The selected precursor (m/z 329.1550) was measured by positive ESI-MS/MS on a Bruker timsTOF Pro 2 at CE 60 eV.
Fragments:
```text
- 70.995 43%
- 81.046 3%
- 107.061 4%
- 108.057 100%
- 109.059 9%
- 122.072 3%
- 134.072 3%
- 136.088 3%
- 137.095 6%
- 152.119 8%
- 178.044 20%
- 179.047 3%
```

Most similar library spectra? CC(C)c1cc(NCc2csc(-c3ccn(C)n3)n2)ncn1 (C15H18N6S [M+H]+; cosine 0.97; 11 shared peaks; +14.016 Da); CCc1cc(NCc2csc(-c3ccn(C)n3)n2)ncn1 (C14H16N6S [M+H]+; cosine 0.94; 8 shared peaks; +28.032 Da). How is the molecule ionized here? [M+H]+. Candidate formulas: C16H20N6S (+2.2 ppm), C17H22F2O4 (-2.7 ppm), C9H21FN6O6 (-9.0 ppm); 49 CHNOPSFCl formulas within 10 ppm. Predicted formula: C16H20N6S. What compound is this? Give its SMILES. Cn1ccc(-c2nc(CNc3ccnc(C(C)(C)C)n3)cs2)n1. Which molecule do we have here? 2-tert-butyl-N-{[2-(1-methyl-1H-pyrazol-3-yl)-1,3-thiazol-4-yl]methyl}pyrimidin-4-amine.
